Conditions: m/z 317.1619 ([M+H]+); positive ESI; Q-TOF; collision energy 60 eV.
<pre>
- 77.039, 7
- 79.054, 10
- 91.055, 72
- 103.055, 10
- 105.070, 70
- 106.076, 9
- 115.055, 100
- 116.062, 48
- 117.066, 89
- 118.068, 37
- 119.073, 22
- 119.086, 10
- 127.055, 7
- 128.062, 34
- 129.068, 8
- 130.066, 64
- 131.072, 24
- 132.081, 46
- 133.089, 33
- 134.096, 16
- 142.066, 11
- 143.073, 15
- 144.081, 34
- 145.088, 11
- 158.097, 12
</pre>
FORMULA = C16H20N4O3
PRECURSOR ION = C16H21N4O3+
FRAGMENTS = 130.066 C9H8N+, 117.066 C4H9N2O2+, 115.055 C9H7+, 105.070 C8H9+, 91.055 C7H7+
RDBE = 9
GROUPS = urea, benzene ring, morpholine
SMILES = Cc1ccccc1C1CN(C(=O)NCc2nonc2C)CCO1
